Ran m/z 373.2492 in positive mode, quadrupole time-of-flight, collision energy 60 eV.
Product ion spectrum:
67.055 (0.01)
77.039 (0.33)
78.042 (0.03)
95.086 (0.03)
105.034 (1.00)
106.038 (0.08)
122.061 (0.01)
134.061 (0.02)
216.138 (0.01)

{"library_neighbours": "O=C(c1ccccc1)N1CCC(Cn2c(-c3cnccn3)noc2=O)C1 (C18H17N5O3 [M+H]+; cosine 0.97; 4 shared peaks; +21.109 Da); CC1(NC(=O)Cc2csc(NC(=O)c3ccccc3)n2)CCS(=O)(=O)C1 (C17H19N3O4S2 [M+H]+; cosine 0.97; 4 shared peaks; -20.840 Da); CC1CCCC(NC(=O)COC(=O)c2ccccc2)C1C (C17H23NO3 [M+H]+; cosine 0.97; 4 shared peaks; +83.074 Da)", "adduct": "[M+H]+", "formula": "C22H32N2O3", "smiles": "CCC1(C(=O)NCC2CCCCC2O)CCN(C(=O)c2ccccc2)CC1"}
